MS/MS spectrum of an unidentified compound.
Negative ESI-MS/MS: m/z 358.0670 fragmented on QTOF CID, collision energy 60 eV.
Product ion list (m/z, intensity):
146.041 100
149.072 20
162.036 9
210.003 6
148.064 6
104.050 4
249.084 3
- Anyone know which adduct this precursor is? [M-H]-
- Suggest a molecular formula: C17H14FN3O3S
- Connectivity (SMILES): NC(=O)Cc1ccc(NS(=O)(=O)c2ccc(F)c3ncccc23)cc1
